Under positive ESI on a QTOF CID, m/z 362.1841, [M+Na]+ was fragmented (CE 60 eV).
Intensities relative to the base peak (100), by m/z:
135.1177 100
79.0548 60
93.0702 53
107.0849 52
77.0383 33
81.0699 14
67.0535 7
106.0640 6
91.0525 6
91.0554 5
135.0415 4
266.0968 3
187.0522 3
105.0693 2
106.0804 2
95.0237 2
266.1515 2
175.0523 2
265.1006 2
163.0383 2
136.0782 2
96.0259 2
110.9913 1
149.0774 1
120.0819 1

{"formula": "C20H25N3O2", "smiles": "COc1ccnc(C(=O)N(CCC#N)C23CC4CC(CC(C4)C2)C3)c1"}
